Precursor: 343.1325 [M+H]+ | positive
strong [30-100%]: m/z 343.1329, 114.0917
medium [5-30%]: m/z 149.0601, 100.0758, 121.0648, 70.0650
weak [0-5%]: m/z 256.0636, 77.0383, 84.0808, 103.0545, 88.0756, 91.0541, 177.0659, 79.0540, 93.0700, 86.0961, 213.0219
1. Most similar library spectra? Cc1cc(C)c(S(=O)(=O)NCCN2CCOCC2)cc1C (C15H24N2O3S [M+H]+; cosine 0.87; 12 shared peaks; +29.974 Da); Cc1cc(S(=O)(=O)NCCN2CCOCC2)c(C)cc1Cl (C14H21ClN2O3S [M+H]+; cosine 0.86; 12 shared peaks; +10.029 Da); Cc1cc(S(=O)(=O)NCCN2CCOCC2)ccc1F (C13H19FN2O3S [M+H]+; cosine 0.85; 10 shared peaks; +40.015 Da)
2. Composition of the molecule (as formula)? C15H22N2O5S
3. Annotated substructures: carboxylic acid, tertiary amine, sulfonamide, benzene ring, morpholine
4. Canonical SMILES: Cc1cc(C(=O)O)cc(S(=O)(=O)NCCN2CCOCC2)c1C
5. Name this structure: 3,4-dimethyl-5-{[2-(morpholin-4-yl)ethyl]sulfamoyl}benzoic acid
6. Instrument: Bruker timsTOF Pro 2
7. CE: stepped 20/40/60 eV
8. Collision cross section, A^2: 176.2
